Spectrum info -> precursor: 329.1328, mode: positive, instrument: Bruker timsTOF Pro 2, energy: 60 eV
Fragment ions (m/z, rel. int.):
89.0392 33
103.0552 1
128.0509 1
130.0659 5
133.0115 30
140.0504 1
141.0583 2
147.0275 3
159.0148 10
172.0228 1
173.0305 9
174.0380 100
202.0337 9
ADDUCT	[M+H]+
FRAGMENTS	202.0337 C11H8NOS+; 174.0380 C10H8NS+; 173.0305 C10H7NS+; 159.0148 C9H5NS+; 130.0659 C9H8N+; 89.0392 C7H5+
FORMULA	C18H20N2O2S
RDBE	10
GROUPS	amide; benzene ring; thiazole
SMILES	C1(NC(=O)c2ccc(-c3csc(C)n3)cc2)CC1C1CCCO1
